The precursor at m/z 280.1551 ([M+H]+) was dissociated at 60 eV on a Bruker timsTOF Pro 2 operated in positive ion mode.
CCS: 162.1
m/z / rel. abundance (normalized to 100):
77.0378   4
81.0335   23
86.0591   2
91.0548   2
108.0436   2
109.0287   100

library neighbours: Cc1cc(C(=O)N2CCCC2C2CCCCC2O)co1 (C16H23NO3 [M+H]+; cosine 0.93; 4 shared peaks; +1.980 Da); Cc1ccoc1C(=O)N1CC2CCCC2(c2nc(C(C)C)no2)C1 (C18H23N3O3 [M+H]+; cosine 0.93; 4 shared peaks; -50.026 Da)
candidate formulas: C16H17N5 (-2.0 ppm), C15H21NO4 (+2.7 ppm), C13H26FNS2 (-4.5 ppm), C15H22ClN3 (-8.6 ppm); 14 CHNOPSFCl formulas within 10 ppm
formula: C15H21NO4
fragments: 109.0287 C6H5O2+; 81.0335 C5H5O+; 77.0378 C6H5+
smiles: Cc1cc(C(=O)N2CCOCC2C2CCCC2O)co1
